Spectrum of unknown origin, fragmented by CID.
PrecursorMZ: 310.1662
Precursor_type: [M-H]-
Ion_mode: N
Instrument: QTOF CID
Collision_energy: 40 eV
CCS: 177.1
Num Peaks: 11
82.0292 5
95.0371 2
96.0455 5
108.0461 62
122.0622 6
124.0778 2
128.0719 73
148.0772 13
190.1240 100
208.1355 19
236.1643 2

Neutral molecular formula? C16H25NO5. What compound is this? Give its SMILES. O1CCC(C(=O)O)C1C1CCN(C(=O)C2CC2OCC)CC1. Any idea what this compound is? (2S)-2-[1-(2-ethoxycyclopropanecarbonyl)piperidin-4-yl]oxolane-3-carboxylic acid.
